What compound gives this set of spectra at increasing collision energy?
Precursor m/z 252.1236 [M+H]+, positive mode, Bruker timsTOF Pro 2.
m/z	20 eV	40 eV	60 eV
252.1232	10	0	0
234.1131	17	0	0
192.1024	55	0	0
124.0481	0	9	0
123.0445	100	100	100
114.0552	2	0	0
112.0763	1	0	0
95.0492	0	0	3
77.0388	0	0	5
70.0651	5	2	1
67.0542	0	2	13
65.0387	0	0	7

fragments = 234.1131 C13H16NO3+; 192.1024 C11H14NO2+; 123.0445 C7H7O2+; 67.0542 C5H7+
formula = C13H17NO4
smiles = Cc1cc(C)c(C(=O)N2CCCC2CC(=O)O)o1
